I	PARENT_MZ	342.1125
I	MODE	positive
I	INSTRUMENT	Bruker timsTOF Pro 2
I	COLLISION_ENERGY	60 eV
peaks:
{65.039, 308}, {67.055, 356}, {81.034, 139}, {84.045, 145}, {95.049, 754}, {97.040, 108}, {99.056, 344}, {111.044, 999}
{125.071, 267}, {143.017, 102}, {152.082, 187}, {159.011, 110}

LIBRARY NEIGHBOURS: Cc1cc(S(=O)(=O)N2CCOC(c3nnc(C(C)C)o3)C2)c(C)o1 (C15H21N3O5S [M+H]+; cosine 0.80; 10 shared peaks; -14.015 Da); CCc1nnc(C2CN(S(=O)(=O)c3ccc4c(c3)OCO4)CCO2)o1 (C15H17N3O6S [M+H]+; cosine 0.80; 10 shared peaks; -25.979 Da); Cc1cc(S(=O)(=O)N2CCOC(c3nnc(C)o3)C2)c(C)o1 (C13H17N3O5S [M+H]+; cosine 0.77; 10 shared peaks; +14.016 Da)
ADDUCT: [M+H]+
NEUTRAL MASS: 341.1045
CANDIDATE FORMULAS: C14H19N3O5S (+2.0 ppm), C9H20ClF4N5S (-3.5 ppm), C8H17F5N5O2P (+3.6 ppm), C12H18F3N3O3S (+9.2 ppm); 76 CHNOPSFCl formulas within 10 ppm
FORMULA: C14H19N3O5S
GROUPS: sulfonamide, morpholine, furan
SMILES: CCc1nnc(C2CN(S(=O)(=O)c3cc(C)oc3C)CCO2)o1
